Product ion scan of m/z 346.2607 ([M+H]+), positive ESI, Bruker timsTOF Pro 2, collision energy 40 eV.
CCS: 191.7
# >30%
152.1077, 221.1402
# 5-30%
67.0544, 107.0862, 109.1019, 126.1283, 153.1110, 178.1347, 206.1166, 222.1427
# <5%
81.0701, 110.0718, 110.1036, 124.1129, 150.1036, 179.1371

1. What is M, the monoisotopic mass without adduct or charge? 345.2529
2. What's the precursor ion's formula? C19H32N5O+
3. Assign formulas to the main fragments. 221.1402 C11H17N4O+; 178.1347 C10H16N3+; 152.1077 C9H14NO+; 109.1019 C8H13+; 67.0544 C5H7+
4. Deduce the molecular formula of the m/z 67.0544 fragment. C5H7+
5. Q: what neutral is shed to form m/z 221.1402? C8H15N
6. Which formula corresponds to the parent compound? C19H31N5O
7. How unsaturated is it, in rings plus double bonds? 7
8. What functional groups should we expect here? urea; piperidine; pyrrolidine; pyrazole
9. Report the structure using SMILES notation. Cc1cc(N2CCCC(NC(=O)N3CCC4CCCCC43)C2)n(C)n1
